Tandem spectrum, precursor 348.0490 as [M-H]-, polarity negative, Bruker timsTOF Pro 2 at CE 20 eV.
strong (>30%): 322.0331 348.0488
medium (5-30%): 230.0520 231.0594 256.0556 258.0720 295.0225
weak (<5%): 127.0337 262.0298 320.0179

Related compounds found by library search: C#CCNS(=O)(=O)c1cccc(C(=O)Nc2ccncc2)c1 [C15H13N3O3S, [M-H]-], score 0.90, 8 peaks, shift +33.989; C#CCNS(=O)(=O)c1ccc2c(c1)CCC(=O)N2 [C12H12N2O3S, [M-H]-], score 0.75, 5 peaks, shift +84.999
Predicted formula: C15H15N3O3S2
Identify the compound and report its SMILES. c1cc(C(=O)Nc2nc(C)c(C)s2)cc(S(=O)(=O)NCC#C)c1
